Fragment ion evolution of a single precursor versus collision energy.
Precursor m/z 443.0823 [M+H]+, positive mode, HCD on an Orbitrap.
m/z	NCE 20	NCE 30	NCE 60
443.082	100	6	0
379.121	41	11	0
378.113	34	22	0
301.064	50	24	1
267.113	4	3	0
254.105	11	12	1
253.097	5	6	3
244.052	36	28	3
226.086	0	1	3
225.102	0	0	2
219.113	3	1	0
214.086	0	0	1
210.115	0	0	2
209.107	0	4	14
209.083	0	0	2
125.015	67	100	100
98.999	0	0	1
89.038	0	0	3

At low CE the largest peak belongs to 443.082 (C22H20ClN2O4S+); by high CE, 125.015 (C7H6Cl+) is largest.
List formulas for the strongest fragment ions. 301.064 C15H13N2O3S+; 254.105 C15H14N2O2+; 209.107 C14H13N2+; 125.015 C7H6Cl+. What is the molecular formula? C22H19ClN2O4S. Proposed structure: Cc1ccc2c(c1)N(C)C(=O)c1cc(NS(=O)(=O)Cc3ccccc3Cl)ccc1O2.
